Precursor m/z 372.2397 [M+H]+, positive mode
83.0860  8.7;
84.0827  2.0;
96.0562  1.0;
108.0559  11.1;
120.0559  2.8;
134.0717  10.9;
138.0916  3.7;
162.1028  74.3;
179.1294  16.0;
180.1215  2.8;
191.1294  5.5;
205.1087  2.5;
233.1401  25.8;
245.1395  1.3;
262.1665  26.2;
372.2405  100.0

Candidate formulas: C20H29N5O2 (+0.8 ppm), C16H34FNO7 (+1.3 ppm), C12H33N7O4S (+2.6 ppm), C19H34ClN3O2 (-4.1 ppm), C17H30F5N3 (-9.6 ppm); 29 CHNOPSFCl formulas within 10 ppm. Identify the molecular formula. C20H29N5O2. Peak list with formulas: 262.1665 C13H20N5O+, 233.1401 C12H17N4O+, 179.1294 C9H15N4+, 162.1028 C9H12N3+, 108.0559 C5H6N3+. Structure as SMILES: C1CCCCC1C(=O)N1CC(C(=O)NC2CCCN(c3cccnn3)C2)C1. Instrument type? Bruker timsTOF Pro 2. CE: stepped 20/40/60 eV. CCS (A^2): 191.0.
